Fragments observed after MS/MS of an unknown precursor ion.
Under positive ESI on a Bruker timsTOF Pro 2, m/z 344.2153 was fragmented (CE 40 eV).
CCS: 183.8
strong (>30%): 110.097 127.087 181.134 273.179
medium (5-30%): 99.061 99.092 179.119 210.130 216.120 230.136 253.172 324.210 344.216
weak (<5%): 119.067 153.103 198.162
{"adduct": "[M+H]+", "neutral_mass": "343.2071", "precursor_ion": "C17H28F2N3O2+", "fragments": "273.179 C14H23F2N2O+, 230.136 C12H18F2NO+, 127.087 C6H11N2O+, 110.097 C7H12N+, 99.092 C5H11N2+", "formula": "C17H27F2N3O2", "rdbe": "5", "groups": "amide; lactam; tertiary amine; piperidine", "smiles": "CN1CCC(N2CCC(NC(=O)C3CCC(F)(F)CC3)CC2)C1=O", "name": "4,4-difluoro-N-[1-(1-methyl-2-oxopyrrolidin-3-yl)piperidin-4-yl]cyclohexane-1-carboxamide"}
